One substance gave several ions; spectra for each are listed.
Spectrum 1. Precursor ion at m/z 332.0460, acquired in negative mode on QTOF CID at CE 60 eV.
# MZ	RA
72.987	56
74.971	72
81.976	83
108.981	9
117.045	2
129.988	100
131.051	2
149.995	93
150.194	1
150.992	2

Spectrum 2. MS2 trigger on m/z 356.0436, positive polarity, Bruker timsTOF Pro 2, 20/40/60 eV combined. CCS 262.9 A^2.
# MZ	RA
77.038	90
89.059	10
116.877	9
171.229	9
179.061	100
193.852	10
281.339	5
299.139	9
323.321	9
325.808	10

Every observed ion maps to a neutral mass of 333.0533 from 332.0460 as [M-H]-; 333.0544 from 356.0436 as [M+Na]+.
1. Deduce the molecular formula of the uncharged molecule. C11H13F2N5OS2
2. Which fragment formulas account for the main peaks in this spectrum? from the [M+Na]+ precursor, 179.061 C7H12N2NaS+
3. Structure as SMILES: Cc1cnc(C(C)CNC(=O)Nc2nnc(C(F)F)s2)s1
